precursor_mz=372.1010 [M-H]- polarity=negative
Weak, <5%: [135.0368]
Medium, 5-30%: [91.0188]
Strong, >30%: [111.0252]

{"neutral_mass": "373.1074", "formula": "C18H16FN3O5", "precursor_ion": "C18H15FN3O5-", "rdbe": "12", "smiles": "COc1ccc(-c2nonc2NC(=O)COc2ccc(F)cc2)cc1OC", "instrument": "Bruker timsTOF Pro 2", "collision_energy": "60 eV", "ccs": "181.6"}
